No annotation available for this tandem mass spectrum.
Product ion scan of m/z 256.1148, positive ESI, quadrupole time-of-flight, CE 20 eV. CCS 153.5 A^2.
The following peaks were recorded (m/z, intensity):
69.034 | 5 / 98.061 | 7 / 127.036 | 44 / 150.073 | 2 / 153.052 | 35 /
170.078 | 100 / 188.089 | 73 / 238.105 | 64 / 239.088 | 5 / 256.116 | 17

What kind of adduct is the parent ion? [M+H]+
Top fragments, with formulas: 239.088 C13H13F2O2+; 238.105 C13H14F2NO+; 188.089 C9H12F2NO+; 170.078 C9H10F2N+; 153.052 C9H7F2+; 127.036 C7H5F2+; 98.061 C5H8NO+; 69.034 C4H5O+
Which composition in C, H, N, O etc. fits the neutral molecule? C13H15F2NO2
Annotated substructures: amide; alcohol; benzene ring; aryl fluoride
What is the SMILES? O=C(NCC(O)Cc1ccc(F)cc1F)C1CC1
